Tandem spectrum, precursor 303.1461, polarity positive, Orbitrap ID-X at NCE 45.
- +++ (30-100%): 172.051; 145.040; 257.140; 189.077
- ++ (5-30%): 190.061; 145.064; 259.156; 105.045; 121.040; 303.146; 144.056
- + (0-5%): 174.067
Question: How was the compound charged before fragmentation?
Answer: [M+H]+
Question: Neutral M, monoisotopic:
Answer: 302.1379
Question: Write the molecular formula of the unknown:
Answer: C15H18N4O3
Question: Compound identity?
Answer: (2S,3S)-3-methyl-2-{[1-(pyridin-3-yl)-1H-pyrazol-4-yl]formamido}pentanoic acid
Question: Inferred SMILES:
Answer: CCC(C)C(NC(=O)c1cnn(-c2cccnc2)c1)C(=O)O
